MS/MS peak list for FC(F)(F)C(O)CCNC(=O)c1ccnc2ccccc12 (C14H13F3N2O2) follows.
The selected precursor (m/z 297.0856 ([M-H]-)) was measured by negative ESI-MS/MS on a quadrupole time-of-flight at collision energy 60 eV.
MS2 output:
68.9962|100, 69.0004|24, 128.0496|68, 128.0553|10
CCS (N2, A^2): 162.3
